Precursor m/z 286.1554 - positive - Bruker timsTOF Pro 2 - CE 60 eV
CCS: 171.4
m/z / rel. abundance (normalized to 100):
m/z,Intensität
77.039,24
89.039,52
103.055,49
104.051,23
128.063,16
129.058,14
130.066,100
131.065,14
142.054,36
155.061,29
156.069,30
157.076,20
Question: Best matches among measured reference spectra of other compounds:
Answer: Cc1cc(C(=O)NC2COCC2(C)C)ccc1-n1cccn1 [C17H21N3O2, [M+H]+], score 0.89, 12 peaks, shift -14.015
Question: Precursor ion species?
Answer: [M+H]+
Question: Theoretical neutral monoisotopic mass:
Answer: 285.1477
Question: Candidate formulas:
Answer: C16H19N3O2 (+1.4 ppm), C10H21F2N3O4 (-6.6 ppm), C9H24FN5S2 (+8.4 ppm); 22 CHNOPSFCl formulas within 10 ppm
Question: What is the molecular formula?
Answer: C16H19N3O2
Question: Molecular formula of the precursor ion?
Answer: C16H20N3O2+
Question: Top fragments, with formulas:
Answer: 142.054 C9H6N2+; 103.055 C8H7+; 89.039 C7H5+
Question: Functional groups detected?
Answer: amide, methoxy, benzene ring, pyrazole
Question: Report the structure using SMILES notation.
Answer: COCC1(NC(=O)c2ccc(-n3cccn3)c(C)c2)CC1
